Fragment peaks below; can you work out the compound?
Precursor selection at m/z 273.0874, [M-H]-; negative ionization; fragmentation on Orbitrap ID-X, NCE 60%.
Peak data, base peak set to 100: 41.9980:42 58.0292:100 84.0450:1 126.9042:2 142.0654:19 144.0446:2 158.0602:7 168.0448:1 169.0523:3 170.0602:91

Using [M-H]-, the arithmetic 273.0874 + 1.0073 gives 274.0947 Da for M.
Within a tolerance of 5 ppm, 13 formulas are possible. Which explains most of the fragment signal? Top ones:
C9H15ClN6O2 +0.6 ppm, 91%
C8H15N6O3P +1.3 ppm, 99%
C14H14N2O4 -2.5 ppm, 99%
Equal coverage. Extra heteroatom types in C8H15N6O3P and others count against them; C14H14N2O4 stands (-2.5 ppm, RDBE 9).
Proposed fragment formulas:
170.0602 C11H8NO-, loss of C3H5NO3
158.0602 C10H8NO-, loss of C4H5NO3
142.0654 C10H8N-, loss of C4H5NO4
58.0292 C2H4NO-, loss of C12H9NO3
41.9980 CNO-, loss of C13H13NO3; cyanate
Answer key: 2-acetylamino-3-(2-quinolon-4-yl)propionic acid (C14H14N2O4); SMILES CC(=O)NC(Cc1cc(=O)[nH]c2ccccc12)C(=O)O
